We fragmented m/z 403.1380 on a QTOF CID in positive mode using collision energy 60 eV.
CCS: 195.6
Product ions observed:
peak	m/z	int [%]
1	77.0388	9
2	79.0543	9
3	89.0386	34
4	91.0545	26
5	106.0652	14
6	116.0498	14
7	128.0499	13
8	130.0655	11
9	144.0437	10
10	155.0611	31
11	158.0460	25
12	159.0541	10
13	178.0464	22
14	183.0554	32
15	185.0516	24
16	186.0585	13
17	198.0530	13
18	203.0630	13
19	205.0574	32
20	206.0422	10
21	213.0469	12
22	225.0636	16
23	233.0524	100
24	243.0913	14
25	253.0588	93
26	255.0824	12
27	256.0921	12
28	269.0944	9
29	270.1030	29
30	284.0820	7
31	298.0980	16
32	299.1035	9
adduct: [M+H]+
fragments: 270.1030 C18H12N3+; 253.0588 C12H8F3N2O+; 233.0524 C12H7F2N2O+; 205.0574 C11H7F2N2+; 183.0554 C11H7N2O+; 158.0460 C9H6N2O+; 91.0545 C7H7+; 89.0386 C7H5+
diagnostic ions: 91.0545 = benzyl/tropylium
formula: C20H17F3N4O2
groups: amide, benzene ring, pyrazole, trifluoromethyl
smiles: Cc1ccccc1-n1ncc(C(=O)Nc2ccc(CC(N)=O)cc2)c1C(F)(F)F
